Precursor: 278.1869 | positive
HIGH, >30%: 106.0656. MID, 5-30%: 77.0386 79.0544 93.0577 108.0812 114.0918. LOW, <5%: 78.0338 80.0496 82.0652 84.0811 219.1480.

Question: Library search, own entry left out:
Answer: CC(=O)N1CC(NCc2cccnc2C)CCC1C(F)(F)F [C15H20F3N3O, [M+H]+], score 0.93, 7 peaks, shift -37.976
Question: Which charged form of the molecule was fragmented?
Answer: [M+H]+
Question: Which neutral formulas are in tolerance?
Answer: C8H23N9S (-0.3 ppm), C15H23N3O2 (+2.2 ppm), C13H28NO3P (-3.8 ppm), C14H28ClNO2 (-4.4 ppm); 7 CHNOPSFCl formulas within 10 ppm
Question: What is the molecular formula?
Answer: C15H23N3O2
Question: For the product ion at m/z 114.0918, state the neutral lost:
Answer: C9H12N2O
Question: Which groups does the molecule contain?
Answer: amide; methoxy; tertiary amine; pyridine; pyrrolidine
Question: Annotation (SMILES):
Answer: c1(CN2CCCC2(COC)C(=O)NC)cccnc1C
Question: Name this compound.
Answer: 2-(methoxymethyl)-N-methyl-1-[(2-methylpyridin-3-yl)methyl]pyrrolidine-2-carboxamide
Question: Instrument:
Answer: Bruker timsTOF Pro 2
Question: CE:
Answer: 40 eV
Question: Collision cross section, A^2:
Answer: 163.6
